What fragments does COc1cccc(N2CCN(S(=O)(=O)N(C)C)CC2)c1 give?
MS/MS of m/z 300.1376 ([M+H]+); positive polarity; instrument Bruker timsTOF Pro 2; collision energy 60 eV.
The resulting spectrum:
strong (>30%): 135.068 [C8H9NO+] 150.092 [C9H12NO+]
medium (5-30%): 77.038 [C6H5+] 107.049 [C7H7O+] 107.073 [C7H9N+] 108.057 134.060 [C8H8NO+]
weak (<5%): 92.026 106.065 [C7H8N+] 118.065 [C8H8N+] 120.080 [C8H10N+] 122.073
CCS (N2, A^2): 164.9
